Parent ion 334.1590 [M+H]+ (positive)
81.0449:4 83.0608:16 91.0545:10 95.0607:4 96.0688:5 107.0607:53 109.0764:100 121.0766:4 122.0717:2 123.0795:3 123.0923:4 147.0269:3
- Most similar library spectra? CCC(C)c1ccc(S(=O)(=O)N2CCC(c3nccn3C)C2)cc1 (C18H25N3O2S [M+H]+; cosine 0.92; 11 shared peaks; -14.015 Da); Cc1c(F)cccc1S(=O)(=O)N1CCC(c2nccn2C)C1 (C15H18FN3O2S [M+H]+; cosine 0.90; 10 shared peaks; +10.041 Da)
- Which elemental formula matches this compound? C17H23N3O2S
- Looking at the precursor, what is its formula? C17H24N3O2S+
- Canonical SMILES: c1(S(=O)(=O)N2CCC(c3nccn3C)C2)ccccc1C(C)C
- Which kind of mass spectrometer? Bruker timsTOF Pro 2
- Which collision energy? 60 eV
- CCS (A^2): 177.2
